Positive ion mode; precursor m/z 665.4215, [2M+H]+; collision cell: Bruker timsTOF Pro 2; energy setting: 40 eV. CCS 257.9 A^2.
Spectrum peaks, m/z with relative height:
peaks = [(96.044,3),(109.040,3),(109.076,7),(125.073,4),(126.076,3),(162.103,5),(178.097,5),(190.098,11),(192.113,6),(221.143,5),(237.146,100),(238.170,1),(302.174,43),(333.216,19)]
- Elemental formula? C15H24N8O
- In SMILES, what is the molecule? CCCn1nnnc1CNC1CC(=O)N(C)C1c1cnn(C)c1C
